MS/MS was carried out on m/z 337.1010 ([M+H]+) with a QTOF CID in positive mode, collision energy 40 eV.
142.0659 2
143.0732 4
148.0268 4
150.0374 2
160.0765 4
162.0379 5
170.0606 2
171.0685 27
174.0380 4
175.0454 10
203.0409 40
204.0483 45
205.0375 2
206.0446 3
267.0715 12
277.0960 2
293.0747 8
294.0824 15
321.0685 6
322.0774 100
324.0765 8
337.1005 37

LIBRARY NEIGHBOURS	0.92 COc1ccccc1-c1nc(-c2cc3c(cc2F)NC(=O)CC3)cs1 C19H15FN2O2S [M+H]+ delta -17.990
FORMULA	C19H16N2O2S
FRAGMENTS	322.0774 C18H14N2O2S+; 294.0824 C17H14N2OS+; 267.0715 C16H13NOS+
NEUTRAL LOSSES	CH3 (a methyl radical) to 322.0774
SMILES	c1cc(-c2csc(-c3ccccc3OC)n2)cc2c1NC(=O)CC2
